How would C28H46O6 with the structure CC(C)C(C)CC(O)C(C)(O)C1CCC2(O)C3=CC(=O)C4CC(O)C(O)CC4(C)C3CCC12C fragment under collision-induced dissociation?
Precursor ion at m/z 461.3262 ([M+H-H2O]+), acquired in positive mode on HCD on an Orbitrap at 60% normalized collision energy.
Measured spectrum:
55.054:56 <C4H7+>; 79.054:44 <C6H7+>; 91.054:50 <C7H7+>; 105.069:50 <C8H9+>; 135.080:78 <C9H11O+>; 203.034:45; 283.170:82 <C19H23O2+>; 301.180:100 <C19H25O3+>
